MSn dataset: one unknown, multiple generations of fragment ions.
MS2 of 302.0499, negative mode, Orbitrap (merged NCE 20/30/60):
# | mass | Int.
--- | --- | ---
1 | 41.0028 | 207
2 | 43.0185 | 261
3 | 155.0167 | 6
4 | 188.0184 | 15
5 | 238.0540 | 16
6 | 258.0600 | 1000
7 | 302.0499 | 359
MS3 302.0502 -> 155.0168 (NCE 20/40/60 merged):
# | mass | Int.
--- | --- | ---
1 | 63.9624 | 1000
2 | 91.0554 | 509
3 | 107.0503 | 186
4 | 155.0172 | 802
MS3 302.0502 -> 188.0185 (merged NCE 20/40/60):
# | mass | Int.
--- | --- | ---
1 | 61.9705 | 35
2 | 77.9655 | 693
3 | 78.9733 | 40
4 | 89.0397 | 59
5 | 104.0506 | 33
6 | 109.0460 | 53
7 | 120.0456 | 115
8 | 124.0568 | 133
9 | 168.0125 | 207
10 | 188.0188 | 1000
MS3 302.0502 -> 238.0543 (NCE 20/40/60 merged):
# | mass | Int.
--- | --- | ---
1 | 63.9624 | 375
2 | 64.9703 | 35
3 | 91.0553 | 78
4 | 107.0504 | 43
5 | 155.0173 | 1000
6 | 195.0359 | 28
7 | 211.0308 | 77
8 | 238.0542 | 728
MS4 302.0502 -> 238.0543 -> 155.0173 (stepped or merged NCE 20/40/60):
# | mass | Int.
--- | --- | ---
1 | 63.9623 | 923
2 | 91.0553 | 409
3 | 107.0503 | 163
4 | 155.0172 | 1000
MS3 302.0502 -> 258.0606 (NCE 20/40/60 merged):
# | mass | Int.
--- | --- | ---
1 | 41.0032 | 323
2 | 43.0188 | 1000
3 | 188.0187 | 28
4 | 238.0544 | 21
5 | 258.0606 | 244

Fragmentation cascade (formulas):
C12H13FNO5S- -(C5H6FNO3)-> C7H7O2S-
C12H13FNO5S- -(C5H6O3)-> C7H7FNO2S-
C12H13FNO5S- -(CHFO2)-> C11H12NO3S- -(C4H5NO)-> C7H7O2S-
C12H13FNO5S- -(CO2)-> C11H13FNO3S-
{"adduct": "[M-H]-", "formula": "C12H14FNO5S", "smiles": "Cc1cccc(S(=O)(=O)N2CCOC(C(=O)O)C2)c1F"}
